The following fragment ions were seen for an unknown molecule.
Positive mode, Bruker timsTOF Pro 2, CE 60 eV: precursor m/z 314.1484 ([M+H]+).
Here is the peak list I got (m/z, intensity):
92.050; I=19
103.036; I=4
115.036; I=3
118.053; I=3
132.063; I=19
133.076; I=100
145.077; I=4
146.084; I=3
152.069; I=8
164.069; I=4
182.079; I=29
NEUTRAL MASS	313.1402
PRECURSOR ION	C15H19F3N3O+
FRAGMENTS	182.079 C7H11F3NO+; 133.076 C8H9N2+; 92.050 C6H6N+
FORMULA	C15H18F3N3O
RDBE	7
GROUPS	alcohol, tertiary amine, pyridine, piperidine, imidazole, trifluoromethyl
NAME	1-({8-methylimidazo[1,2-a]pyridin-3-yl}methyl)-4-(trifluoromethyl)piperidin-4-ol
SMILES	Cc1cccn2c(CN3CCC(O)(C(F)(F)F)CC3)cnc12
